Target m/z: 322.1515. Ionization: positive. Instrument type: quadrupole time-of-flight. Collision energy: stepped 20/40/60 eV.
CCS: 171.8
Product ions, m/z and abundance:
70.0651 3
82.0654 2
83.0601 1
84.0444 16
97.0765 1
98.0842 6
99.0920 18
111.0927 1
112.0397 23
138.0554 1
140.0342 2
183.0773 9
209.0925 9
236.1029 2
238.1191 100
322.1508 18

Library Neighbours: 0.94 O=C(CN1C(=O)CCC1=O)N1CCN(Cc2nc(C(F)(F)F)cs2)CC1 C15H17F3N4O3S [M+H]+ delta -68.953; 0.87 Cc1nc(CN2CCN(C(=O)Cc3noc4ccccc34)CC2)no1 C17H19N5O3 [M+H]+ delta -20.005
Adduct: [M+H]+
Formula: C14H19N5O4
Diagnostic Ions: 70.0651 = pyrrolinium (proline/pyrrolidine immonium)
Smiles: Cc1nc(CN2CCN(C(=O)CN3C(=O)CCC3=O)CC2)no1
Name: 1-(2-{4-[(5-methyl-1,2,4-oxadiazol-3-yl)methyl]piperazin-1-yl}-2-oxoethyl)pyrrolidine-2,5-dione
